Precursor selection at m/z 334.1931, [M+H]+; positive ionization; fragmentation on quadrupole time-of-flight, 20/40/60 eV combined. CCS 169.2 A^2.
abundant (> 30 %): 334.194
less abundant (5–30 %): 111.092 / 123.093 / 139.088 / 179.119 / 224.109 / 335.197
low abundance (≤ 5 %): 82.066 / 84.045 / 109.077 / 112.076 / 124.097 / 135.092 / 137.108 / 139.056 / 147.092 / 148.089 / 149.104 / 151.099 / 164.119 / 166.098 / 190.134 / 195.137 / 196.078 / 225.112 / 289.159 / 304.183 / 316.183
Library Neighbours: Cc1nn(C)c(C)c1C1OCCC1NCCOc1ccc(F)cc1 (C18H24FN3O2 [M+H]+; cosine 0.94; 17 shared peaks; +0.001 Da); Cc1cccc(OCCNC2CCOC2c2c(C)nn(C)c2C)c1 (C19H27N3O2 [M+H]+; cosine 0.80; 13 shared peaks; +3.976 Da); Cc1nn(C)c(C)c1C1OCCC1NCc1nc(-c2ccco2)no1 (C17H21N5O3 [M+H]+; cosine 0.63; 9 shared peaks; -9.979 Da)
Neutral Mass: 333.1853
Formula: C18H24FN3O2
Fragments: 316.183 C18H23FN3O+; 224.109 C12H15FNO2+; 196.078 C10H11FNO2+; 151.099 C9H13NO+; 111.092 C6H11N2+
Smiles: Cc1nn(C)c(C)c1C1OCCC1NCCOc1ccccc1F
